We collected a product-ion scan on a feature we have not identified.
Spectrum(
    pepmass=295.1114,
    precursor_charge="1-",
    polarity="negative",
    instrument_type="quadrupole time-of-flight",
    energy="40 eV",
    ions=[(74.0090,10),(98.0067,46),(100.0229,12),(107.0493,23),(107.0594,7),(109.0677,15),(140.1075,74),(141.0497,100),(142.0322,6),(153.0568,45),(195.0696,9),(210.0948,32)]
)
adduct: [M-H]-
neutral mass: 296.1195
precursor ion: C14H19N2O3S-
fragments: 210.0948 C11H16NOS-; 153.0568 C8H9O3-; 141.0497 C6H9N2S-; 140.1075 C8H14NO-; 107.0493 C7H7O-; 100.0229 C4H6NS-; 98.0067 C4H4NS-
formula: C14H20N2O3S
rdbe: 6
groups: carboxylic acid, amide, thiazole
smiles: Cc1nc(CN(C)C(=O)C2CCCC(C(=O)O)C2)cs1
